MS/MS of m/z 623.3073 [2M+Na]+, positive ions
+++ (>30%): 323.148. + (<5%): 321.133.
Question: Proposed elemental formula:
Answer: C16H20N4O2
Question: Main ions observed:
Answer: 323.148 C16H20N4NaO2+
Question: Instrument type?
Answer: Bruker timsTOF Pro 2
Question: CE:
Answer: 20 eV
Question: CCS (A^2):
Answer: 274.7
